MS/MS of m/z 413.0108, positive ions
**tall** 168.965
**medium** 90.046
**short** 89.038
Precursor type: [M+H]+
Proposed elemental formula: C17H12BrF3N2O2
What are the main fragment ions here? 168.965 C7H6Br+; 90.046 C7H6+
Loss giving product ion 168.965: C10H7F3N2O2
Structure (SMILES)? C(F)(F)(F)c1nc2cc3c(cc2n1Cc1ccc(Br)cc1)OCCO3
Instrument: Orbitrap ID-X
Collision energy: NCE 60
